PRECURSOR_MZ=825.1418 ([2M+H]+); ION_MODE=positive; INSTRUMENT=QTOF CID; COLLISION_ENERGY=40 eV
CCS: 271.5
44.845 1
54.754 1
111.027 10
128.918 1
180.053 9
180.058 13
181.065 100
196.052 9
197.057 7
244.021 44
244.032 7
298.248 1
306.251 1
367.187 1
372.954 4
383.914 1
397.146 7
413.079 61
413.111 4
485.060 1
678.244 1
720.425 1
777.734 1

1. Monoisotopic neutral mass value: 412.0682
2. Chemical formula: C18H21ClN2O3S2
3. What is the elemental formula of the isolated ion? C36H43Cl2N4O6S4+
4. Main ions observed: 180.058 C10H11ClN+, 111.027 C6H7S+
5. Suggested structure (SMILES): CC(=O)NCCc1ccc(S(=O)(=O)N2CC(C)(C)c3c(Cl)cccc32)s1
